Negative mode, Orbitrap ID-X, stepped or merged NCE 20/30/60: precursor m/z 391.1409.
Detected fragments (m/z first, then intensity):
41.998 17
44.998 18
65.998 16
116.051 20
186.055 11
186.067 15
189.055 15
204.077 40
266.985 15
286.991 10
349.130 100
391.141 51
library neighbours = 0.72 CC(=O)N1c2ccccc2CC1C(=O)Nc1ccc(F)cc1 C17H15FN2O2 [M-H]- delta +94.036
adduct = [M-H]-
neutral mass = 392.1485
candidate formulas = C14H30Cl2N2O6 (+0.2 ppm), C21H20N4O4 (-0.7 ppm), C20H23F2N2O2P (+4.2 ppm); 69 CHNOPSFCl formulas within 5 ppm
formula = C21H20N4O4
fragments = 349.130 C19H17N4O3-, 204.077 C10H10N3O2-, 186.067 C10H8N3O-, 116.051 C8H6N-, 65.998 C3NO-, 41.998 CNO-
diagnostic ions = 41.998 = cyanate
smiles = c1ccc(NC(=O)Cc2noc(C3Cc4ccccc4N3C(C)=O)n2)c(OC)c1
